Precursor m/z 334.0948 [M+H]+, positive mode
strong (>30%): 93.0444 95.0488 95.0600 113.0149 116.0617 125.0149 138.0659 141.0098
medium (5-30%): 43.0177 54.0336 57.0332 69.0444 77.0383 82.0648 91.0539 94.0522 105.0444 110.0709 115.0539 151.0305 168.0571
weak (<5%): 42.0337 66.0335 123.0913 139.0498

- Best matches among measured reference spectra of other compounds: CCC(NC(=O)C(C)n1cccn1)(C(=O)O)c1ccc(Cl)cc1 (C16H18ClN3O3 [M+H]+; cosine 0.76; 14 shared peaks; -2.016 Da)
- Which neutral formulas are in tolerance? C15H16N3O4P (-1.0 ppm), C11H17Cl2N7O (+1.1 ppm), C16H16ClN3O3 (-1.5 ppm); 35 CHNOPSFCl formulas within 5 ppm
- Formula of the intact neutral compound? C16H16ClN3O3
- Motif-indicating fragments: 125.0149 = chlorobenzyl
- SMILES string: CCC(NC(=O)c1ccnc(C)n1)(C(=O)O)c1ccc(Cl)cc1
- MS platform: Orbitrap ID-X
- Collision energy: 60% (normalized)
